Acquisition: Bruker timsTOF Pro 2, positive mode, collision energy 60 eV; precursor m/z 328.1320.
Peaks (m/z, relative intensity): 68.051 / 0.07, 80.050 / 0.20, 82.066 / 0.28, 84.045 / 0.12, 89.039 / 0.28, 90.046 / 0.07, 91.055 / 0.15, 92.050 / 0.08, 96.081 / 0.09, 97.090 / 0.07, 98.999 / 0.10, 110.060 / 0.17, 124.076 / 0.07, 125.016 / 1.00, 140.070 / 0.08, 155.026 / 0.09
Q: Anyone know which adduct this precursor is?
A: [M+H]+
Q: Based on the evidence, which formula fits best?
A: C16H22ClNO4
Q: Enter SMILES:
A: COCC1CC(OC)CN1C(=O)COc1ccc(Cl)c(C)c1
Q: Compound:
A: 2-(4-chloro-3-methylphenoxy)-1-[(2S,4R)-4-methoxy-2-(methoxymethyl)pyrrolidin-1-yl]ethan-1-one
